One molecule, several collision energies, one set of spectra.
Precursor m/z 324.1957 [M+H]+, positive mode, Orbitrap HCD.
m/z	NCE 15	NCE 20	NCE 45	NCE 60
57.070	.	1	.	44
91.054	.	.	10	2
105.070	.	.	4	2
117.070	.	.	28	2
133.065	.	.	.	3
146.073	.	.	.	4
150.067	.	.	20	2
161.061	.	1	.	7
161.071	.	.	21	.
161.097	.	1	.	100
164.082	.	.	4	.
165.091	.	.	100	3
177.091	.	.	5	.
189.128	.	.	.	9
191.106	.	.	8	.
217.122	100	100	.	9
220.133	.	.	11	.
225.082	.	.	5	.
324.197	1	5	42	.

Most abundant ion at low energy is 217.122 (C14H17O2+); at high energy it is 161.097 (C11H13O+).
Question: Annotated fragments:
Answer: 220.133 C13H18NO2+; 217.122 C14H17O2+; 161.097 C11H13O+; 117.070 C9H9+; 91.054 C7H7+; 57.070 C4H9+
Question: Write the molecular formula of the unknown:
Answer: C21H25NO2
Question: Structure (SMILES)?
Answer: c1ccc(C)c(NC(=O)CCC(=O)c2ccc(C(C)(C)C)cc2)c1
Question: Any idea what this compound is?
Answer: 4-(4-tert-butylphenyl)-N-(2-methylphenyl)-4-oxobutanamide
